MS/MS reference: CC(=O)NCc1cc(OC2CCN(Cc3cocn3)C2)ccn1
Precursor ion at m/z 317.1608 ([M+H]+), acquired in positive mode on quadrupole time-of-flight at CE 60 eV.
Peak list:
(68.050, 5%) <C4H6N+>
(70.065, 38%) <C4H8N+>
(80.050, 6%) <C5H6N+>
(82.029, 68%) <C4H4NO+>
(84.045, 2%) <C4H6NO+>
(94.067, 7%) <C6H8N+>
(95.060, 2%) <C5H7N2+>
(96.045, 5%) <C5H6NO+>
(96.082, 5%)
(108.045, 100%) <C6H6NO+>
(125.071, 28%) <C6H9N2O+>
(151.087, 15%) <C8H11N2O+>
Collision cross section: 172.2
